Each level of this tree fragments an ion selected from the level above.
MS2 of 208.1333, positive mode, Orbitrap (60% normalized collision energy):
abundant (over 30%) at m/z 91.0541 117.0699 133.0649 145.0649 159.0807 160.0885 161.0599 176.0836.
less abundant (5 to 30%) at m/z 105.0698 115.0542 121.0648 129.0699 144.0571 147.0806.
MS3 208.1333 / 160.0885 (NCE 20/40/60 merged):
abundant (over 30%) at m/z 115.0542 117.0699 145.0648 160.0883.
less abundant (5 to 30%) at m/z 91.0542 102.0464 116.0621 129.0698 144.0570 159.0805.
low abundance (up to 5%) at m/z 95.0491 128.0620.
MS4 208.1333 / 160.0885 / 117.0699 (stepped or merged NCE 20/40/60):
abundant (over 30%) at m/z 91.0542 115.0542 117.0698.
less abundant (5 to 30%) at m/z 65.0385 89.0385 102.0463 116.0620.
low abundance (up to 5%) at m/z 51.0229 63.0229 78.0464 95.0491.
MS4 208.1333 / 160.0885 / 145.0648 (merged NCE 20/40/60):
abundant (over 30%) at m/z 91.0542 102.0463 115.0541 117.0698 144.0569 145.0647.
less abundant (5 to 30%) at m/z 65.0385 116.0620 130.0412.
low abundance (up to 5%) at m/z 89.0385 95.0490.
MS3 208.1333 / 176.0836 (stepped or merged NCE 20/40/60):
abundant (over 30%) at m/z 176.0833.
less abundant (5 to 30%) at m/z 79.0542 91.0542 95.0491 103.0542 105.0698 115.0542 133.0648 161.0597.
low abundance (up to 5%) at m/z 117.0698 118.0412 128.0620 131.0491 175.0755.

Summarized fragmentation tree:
C12H18NO2+, minus CH6NO gives C11H12O+, minus C2H3O gives C9H9+
C12H18NO2+, minus CH6NO gives C11H12O+, minus CH3 gives C10H9O+
C12H18NO2+, minus CH6N gives C11H12O2+
- Which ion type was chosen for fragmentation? [M+H]+
- So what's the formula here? C12H17NO2
- Name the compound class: Organoheterocyclic compounds > Tetrahydroisoquinolines
- Identified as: Salsolidine
- Report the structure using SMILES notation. COc1cc2c(cc1OC)C(C)NCC2
- Has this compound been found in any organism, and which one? Alhagi maurorum
